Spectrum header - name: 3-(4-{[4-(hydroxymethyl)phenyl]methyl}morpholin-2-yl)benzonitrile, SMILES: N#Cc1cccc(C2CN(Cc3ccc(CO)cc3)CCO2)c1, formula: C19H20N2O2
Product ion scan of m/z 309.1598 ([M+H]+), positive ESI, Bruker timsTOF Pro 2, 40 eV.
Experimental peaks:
+++ [>30%]: m/z 93.070 121.065 91.055 77.039
++ [5-30%]: m/z 79.055
+ [<5%]: m/z 103.055
Collision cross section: 184.8
